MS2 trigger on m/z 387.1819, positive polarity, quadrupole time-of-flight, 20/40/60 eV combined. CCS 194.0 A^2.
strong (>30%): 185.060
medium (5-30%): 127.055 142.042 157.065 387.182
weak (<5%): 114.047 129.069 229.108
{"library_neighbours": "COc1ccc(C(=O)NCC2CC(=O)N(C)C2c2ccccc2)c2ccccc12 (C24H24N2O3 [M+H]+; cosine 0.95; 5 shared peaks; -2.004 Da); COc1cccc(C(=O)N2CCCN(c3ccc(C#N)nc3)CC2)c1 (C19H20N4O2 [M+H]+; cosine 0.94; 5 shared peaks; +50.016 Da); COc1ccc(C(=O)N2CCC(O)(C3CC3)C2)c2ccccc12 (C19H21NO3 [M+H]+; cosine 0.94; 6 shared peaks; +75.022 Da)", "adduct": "[M+H]+", "neutral_mass": "386.1743", "formula": "C23H22N4O2", "fragments": "185.060 C12H9O2+, 157.065 C11H9O+, 142.042 C8H4N3+, 127.055 C10H7+", "smiles": "COc1ccc(C(=O)N2CCC(c3nnc4ccccn34)CC2)c2ccccc12"}
